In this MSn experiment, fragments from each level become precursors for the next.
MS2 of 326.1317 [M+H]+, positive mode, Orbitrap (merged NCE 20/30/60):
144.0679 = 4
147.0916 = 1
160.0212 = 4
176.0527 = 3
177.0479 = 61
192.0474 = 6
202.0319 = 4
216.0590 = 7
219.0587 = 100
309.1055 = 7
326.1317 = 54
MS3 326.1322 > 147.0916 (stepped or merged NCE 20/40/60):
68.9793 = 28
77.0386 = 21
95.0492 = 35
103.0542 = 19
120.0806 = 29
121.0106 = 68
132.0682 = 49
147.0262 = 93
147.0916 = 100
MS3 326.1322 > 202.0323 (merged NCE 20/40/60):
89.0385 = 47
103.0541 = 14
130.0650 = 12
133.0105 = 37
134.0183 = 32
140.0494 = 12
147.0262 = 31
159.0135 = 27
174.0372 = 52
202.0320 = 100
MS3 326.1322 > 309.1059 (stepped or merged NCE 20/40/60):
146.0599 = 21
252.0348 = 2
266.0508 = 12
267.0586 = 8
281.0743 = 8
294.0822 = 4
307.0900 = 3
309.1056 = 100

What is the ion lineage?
C18H20N3OS+ -(C7H12N2)-> C11H8NOS+
C18H20N3OS+ -(H3N)-> C18H17N2OS+
Best-fit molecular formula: C18H19N3OS. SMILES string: Cc1ccc(NCc2nc3sc4c(c3c(=O)[nH]2)CCCC4)cc1.
